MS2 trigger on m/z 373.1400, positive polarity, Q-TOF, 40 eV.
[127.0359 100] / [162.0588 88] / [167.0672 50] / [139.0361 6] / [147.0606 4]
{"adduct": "[M+H]+", "candidate_formulas": "C17H22F2N2O3S (+2.2 ppm), C22H25ClOS (+3.4 ppm), C19H29ClOS2 (-5.7 ppm), C8H21F4N6O4P (+7.8 ppm); 110 CHNOPSFCl formulas within 10 ppm", "formula": "C17H22F2N2O3S", "fragments": "167.0672 C10H9F2+, 162.0588 C6H12NO2S+, 147.0606 C10H8F+, 139.0361 C8H5F2+, 127.0359 C7H5F2+", "smiles": "Fc1cccc(F)c1C1(NC(=O)CN(C)C2CCS(=O)(=O)C2)CCC1"}
